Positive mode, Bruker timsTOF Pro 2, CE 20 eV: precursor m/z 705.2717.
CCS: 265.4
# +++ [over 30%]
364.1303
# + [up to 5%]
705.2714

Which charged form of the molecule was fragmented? [2M+Na]+
Neutral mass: 341.1409
Composition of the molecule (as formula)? C15H23N3O4S
